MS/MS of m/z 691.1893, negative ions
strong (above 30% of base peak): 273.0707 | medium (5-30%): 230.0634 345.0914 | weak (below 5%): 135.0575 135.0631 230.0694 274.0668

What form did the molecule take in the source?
[2M-H]-
Which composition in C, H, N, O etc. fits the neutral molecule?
C17H18N2O4S
Which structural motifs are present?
carboxylic acid; amide; benzene ring; thiophene
Structure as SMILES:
Cc1cc(C(=O)Nc2ccc(C(=O)NCCC(=O)O)cc2)c(C)s1
Which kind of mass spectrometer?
Bruker timsTOF Pro 2
Energy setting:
60 eV
CCS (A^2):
260.2
